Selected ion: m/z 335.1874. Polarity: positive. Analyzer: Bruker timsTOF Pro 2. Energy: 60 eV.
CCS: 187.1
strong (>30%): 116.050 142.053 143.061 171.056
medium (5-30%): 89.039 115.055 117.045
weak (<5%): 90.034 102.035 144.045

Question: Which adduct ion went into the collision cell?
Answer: [M+H]+
Question: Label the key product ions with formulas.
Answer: 171.056 C10H7N2O+; 143.061 C9H7N2+; 142.053 C9H6N2+; 116.050 C8H6N+; 115.055 C9H7+; 102.035 C7H4N+; 90.034 C6H4N+; 89.039 C7H5+
Question: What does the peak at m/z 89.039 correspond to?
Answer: C7H5+
Question: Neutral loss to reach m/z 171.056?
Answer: C10H16N2
Question: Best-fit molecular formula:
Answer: C20H22N4O
Question: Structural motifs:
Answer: amide, tertiary amine, benzene ring, pyrazole
Question: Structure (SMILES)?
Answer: CN(C)C(CNC(=O)c1ccc(-n2cccn2)cc1)c1ccccc1
